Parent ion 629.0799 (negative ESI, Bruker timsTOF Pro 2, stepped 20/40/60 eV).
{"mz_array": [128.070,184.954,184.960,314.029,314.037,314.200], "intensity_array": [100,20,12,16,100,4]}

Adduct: [2M-H]-
Formula: C14H15Cl2NO3
Smiles: O=C(O)C1CCN(C(=O)Cc2ccc(Cl)c(Cl)c2)CC1
